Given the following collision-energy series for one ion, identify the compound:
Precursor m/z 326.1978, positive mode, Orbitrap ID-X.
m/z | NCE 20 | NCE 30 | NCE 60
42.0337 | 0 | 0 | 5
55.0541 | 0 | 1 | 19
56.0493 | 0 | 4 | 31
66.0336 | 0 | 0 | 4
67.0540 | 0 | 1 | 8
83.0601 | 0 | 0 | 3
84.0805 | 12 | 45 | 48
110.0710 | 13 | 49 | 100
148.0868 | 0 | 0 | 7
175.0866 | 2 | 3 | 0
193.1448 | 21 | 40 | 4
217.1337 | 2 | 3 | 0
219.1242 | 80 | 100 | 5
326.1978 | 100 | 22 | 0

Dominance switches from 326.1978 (C18H24N5O+) to 110.0710 (C5H8N3+) across the collision energy range.
{"adduct": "[M+H]+", "fragments": "219.1242 C11H15N4O+; 193.1448 C10H17N4+; 110.0710 C5H8N3+; 84.0805 C5H10N+; 56.0493 C3H6N+; 55.0541 C4H7+", "formula": "C18H23N5O", "smiles": "Cc1ccccc1NC(=O)N1CCC(N(C)c2ccncn2)CC1"}
